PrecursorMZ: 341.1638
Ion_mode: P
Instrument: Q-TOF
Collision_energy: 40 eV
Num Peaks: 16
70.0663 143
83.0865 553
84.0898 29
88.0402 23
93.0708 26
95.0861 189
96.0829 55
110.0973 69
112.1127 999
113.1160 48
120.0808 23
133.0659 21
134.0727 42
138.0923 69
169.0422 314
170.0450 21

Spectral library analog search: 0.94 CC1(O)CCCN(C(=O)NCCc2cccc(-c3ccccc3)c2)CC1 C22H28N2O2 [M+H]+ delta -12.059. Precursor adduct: [M+H]+. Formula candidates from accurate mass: C15H24N4O3S (-1.1 ppm), C17H25ClN2O3 (+3.4 ppm), C15H29FO3S2 (+6.8 ppm), C15H24F4N2S (-9.1 ppm), C17H22F2N2O3 (-9.8 ppm); 48 CHNOPSFCl formulas within 10 ppm. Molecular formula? C17H25ClN2O3. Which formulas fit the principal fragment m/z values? 169.0422 C9H10ClO+; 112.1127 C7H14N+; 95.0861 C7H11+; 83.0865 C6H11+; 70.0663 C4H8N+. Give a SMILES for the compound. C1CC(C)(O)CCCN1C(=O)NCCc1ccc(OC)cc1Cl.
